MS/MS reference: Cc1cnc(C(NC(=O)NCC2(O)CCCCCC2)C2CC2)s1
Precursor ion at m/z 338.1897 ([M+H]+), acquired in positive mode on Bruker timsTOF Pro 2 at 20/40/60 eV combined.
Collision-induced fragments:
112.0218 [5], 126.1282 [3], 137.0298 [22], 150.0376 [26]
152.0533 [100], 154.0499 [6], 169.0801 [8], 195.0592 [8]
320.1801 [6], 338.1903 [3]
